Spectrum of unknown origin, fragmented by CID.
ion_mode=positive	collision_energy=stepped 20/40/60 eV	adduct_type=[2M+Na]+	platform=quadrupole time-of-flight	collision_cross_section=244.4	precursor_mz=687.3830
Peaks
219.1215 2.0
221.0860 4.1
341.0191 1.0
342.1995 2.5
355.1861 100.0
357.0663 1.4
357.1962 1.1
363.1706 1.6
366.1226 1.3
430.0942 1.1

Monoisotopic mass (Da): 332.1961. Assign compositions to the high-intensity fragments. 355.1861 C16H24N6NaO2+. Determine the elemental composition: C16H24N6O2. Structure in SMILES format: Cc1cc(CC(=O)N(C)CC2OCCC2c2nc(C)n[nH]2)n(C)n1.
